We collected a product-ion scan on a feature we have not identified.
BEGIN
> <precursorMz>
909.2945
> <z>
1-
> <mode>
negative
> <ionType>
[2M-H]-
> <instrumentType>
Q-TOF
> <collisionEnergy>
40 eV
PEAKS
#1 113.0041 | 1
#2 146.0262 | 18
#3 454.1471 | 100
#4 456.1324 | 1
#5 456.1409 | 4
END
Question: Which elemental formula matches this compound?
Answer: C23H25N3O5S
Question: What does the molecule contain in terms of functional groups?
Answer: amide, imide, sulfonamide, benzene ring, piperidine
Question: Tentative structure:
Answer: O=C1c2ccccc2C(=O)N1CCCC(=O)Nc1ccc(S(=O)(=O)N2CCCCC2)cc1
